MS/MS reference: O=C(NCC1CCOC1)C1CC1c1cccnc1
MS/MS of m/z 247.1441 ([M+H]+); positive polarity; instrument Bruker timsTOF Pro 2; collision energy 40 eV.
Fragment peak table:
91.055(19) <C7H7+>,117.058(18) <C8H7N+>,118.066(100) <C8H8N+>,
128.050(4) <C9H6N+>,146.061(36) <C9H8NO+>
